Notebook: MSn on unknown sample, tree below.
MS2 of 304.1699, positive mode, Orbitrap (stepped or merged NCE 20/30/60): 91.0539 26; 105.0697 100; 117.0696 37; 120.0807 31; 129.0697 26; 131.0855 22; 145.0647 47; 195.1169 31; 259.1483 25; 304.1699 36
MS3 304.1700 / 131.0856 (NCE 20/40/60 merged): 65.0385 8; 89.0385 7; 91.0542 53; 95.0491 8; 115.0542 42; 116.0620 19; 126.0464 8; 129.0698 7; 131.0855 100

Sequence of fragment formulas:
C21H22NO+, minus C11H11NO gives C10H11+
{"adduct": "[M+H]+", "formula": "C21H21NO", "class": "Piperidinones", "smiles": "Cc1ccc(C=C2CNCC(=Cc3ccc(C)cc3)C2=O)cc1", "name": "Ubiquitin Isopeptidase Inhibitor II, F6"}
